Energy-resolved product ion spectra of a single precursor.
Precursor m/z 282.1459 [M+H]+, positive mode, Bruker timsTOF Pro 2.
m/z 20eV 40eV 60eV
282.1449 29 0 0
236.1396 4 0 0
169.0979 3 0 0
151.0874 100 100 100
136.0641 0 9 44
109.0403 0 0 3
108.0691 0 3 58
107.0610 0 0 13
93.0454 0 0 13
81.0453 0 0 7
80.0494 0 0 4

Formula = C13H19N3O4
Smiles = CC(C)c1cc(C(=O)N2CCOC(C(=O)O)C2)nn1C
Name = 4-[1-methyl-5-(propan-2-yl)-1H-pyrazole-3-carbonyl]morpholine-2-carboxylic acid
